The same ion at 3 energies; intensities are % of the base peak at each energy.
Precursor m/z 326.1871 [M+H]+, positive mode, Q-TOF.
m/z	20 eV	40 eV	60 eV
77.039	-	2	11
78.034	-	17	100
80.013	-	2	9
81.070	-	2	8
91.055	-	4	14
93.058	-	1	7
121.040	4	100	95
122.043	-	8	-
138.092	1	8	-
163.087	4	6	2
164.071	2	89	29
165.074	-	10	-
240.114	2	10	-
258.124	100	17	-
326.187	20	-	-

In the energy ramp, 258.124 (C14H16N3O2+) starts as the base peak and 78.034 (C5H4N+) ends as it.
{"formula": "C19H23N3O2", "smiles": "O=C(c1noc2c1CCCCC2)N(c1ccccn1)C1CCCC1"}
